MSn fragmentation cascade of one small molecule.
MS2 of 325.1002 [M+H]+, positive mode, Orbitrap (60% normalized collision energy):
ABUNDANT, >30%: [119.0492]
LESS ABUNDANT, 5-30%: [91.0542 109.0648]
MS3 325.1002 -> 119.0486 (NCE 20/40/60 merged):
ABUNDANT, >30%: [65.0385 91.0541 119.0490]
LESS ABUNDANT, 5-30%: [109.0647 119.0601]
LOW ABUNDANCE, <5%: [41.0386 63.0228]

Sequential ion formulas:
C18H17N2O2S+ -(C10H10N2OS)-> C8H7O+
Which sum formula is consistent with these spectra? C18H16N2O2S. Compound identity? 4-methyl-N-[4-(phenoxymethyl)-1,3-thiazol-2-yl]benzamide. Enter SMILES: Cc1ccc(C(=O)Nc2nc(COc3ccccc3)cs2)cc1.
